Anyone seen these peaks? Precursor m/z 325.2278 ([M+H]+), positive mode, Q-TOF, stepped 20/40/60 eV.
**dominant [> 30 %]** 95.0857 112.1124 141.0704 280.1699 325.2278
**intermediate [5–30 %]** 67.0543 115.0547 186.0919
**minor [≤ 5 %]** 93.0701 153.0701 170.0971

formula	C21H28N2O
smiles	CN(C)C1(CNC(=O)Cc2cccc3ccccc23)CCCCC1
name	N-{[1-(dimethylamino)cyclohexyl]methyl}-2-(naphthalen-1-yl)acetamide
